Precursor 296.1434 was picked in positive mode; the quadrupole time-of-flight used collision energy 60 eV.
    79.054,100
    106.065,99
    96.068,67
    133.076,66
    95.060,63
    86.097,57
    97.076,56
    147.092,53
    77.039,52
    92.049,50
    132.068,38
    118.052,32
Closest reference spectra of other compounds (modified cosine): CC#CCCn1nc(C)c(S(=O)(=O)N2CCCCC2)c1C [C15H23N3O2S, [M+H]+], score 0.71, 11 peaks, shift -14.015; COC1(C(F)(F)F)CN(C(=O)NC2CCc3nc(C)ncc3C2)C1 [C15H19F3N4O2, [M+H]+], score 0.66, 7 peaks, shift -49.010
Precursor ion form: [M+H]+
Molecular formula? C14H21N3O2S
Any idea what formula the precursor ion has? C14H22N3O2S+
What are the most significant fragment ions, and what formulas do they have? 133.076 C8H9N2+; 96.068 C5H8N2+; 95.060 C5H7N2+
Give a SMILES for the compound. CC#CCn1nc(C)c(S(=O)(=O)N(CC)C2CC2)c1C
